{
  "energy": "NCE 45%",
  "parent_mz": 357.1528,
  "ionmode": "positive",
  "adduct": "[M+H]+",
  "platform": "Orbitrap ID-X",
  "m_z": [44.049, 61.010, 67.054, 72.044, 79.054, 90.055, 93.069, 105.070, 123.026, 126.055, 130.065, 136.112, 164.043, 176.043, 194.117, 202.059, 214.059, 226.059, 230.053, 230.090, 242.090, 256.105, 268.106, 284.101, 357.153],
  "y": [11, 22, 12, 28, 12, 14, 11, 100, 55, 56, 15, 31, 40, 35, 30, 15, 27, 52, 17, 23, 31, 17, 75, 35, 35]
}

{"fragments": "268.106 C13H13F3N3+; 126.055 C6H8NO2+; 105.070 C8H9+", "formula": "C16H19F3N4O2", "rdbe": "8", "smiles": "CN1CC2(CC3CCC(C2)N3c2nccc(C(F)(F)F)n2)OCC1=O"}
